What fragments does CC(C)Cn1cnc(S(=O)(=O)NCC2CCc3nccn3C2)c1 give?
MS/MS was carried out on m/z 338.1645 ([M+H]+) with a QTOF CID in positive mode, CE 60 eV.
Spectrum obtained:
strong (>30%): 95.0606 [C5H7N2+] 121.0766 [C7H9N2+]
medium (5-30%): 81.0451 [C4H5N2+] 82.0530 [C4H6N2+] 106.0527 [C6H6N2+] 107.0609 [C6H7N2+] 119.0611 [C7H7N2+] 120.0676 [C7H8N2+] 130.9918 [C3H3N2O2S+] 133.0762 [C8H9N2+] 135.0922 [C8H11N2+] 187.0543
weak (<5%): 152.1186 [C8H14N3+]
